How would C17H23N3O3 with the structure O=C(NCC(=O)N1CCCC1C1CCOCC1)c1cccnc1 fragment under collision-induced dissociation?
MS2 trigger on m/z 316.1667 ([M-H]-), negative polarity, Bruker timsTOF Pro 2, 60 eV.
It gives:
78.0351 78 C5H4N-
108.0440 6 C6H6NO-
117.0455 100 C7H5N2-
133.0410 22 C7H5N2O-
136.0756 7 C8H10NO-
146.0954 5
161.0343 6 C8H5N2O2-
Ion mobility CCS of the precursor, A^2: 177.7
